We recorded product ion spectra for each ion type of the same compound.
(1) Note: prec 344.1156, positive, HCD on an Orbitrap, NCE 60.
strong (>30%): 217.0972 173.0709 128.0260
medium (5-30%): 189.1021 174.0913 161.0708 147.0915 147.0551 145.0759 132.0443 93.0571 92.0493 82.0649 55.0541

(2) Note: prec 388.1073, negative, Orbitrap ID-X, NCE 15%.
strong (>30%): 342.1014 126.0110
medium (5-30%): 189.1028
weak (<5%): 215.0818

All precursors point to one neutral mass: 343.1083 from 344.1156 as [M+H]+; 343.1091 from 388.1073 as [M+HCOO]-.
FORMULA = C18H18ClN3O2
FRAGMENTS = from the [M+H]+ precursor, 217.0972 C12H13N2O2+, 173.0709 C10H9N2O+, 128.0260 C6H7ClN+, 92.0493 C6H6N+, 82.0649 C5H8N+
SMILES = c1(Cl)ccccc1NC(=O)Nc1cccc(N2CCCCC2=O)c1
